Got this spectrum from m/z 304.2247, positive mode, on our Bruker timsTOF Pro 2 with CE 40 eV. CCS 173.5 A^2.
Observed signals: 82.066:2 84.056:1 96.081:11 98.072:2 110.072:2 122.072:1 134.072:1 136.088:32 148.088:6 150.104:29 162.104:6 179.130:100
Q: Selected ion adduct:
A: [M+H]+
Q: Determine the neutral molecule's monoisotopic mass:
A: 303.2171
Q: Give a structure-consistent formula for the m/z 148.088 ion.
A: C8H10N3+
Q: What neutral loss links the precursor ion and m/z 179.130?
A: C6H11N3
Q: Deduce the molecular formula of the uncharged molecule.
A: C15H25N7
Q: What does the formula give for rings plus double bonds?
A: 7
Q: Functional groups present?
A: tertiary amine; piperidine
Q: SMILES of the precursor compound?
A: Cc1nc(C2CCCCN2Cc2ncnn2CC(C)C)n[nH]1
